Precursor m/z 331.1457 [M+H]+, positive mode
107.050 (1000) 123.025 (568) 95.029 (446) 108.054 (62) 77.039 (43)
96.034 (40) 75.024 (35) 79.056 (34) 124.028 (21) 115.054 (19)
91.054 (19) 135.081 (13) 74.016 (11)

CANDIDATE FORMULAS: C18H19FN2O3 (+1.4 ppm), C16H24FO4P (-3.6 ppm), C8H20F2N8O2S (-4.2 ppm), C10H24ClFN6OS (-6.2 ppm), C13H22N4O4S (+6.8 ppm); 57 CHNOPSFCl formulas within 10 ppm
FORMULA: C18H19FN2O3
GROUPS: amide; phenol; benzene ring; aryl fluoride
NAME: 2-[(3-fluorophenyl)formamido]-N-[1-(4-hydroxyphenyl)propan-2-yl]acetamide
SMILES: CC(Cc1ccc(O)cc1)NC(=O)CNC(=O)c1cccc(F)c1
INSTRUMENT: Bruker timsTOF Pro 2
COLLISION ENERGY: 60 eV
CCS: 169.6
